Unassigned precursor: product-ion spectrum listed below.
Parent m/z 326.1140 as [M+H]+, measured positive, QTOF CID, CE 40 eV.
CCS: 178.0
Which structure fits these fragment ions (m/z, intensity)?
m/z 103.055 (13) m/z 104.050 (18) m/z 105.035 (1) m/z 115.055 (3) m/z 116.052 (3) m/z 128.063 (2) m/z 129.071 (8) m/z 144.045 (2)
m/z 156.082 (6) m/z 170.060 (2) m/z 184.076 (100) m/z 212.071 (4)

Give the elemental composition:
C17H15N3O4
Deduced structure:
Cc1nonc1COC(=O)c1nc(-c2ccccc2)oc1C1CC1
